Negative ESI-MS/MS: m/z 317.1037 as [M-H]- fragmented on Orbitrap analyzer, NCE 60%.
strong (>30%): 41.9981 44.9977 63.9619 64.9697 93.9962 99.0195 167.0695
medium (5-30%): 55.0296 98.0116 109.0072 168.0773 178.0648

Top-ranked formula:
C10H18N6O4S
Canonical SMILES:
CNS(=O)(=O)N1CCN(C(=O)Cn2ncn(C)c2=O)CC1
